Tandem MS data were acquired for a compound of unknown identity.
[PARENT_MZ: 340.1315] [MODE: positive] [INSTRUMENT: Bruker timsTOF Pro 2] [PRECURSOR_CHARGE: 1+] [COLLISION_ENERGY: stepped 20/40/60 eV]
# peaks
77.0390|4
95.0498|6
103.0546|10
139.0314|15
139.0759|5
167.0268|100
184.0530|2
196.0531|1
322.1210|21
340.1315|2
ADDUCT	[M+H]+
NEUTRAL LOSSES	H2O (water) to 322.1210
FORMULA	C17H22ClNO4
SMILES	Cc1cc(Cl)c(C(=O)NCC(C(=O)O)C2CCOCC2)cc1C
